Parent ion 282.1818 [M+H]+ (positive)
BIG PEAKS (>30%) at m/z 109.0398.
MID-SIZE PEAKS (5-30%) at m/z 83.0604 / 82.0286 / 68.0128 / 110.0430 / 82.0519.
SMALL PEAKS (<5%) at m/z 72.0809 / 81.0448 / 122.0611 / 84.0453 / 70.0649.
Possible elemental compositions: C11H24FN3O4 (-2.0 ppm), C14H23N3O3 (+2.1 ppm), C12H28NO4P (-3.8 ppm), C8H24N7O2P (+5.7 ppm), C14H23F4N (-7.6 ppm); 11 CHNOPSFCl formulas within 10 ppm
What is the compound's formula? C14H23N3O3
Which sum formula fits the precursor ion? C14H24N3O3+
Resolved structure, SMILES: Cc1c(C(=O)NC(C(=O)O)C(C)C)cnn1CC(C)C
MS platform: Bruker timsTOF Pro 2
Energy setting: 60 eV
Collision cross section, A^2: 173.3
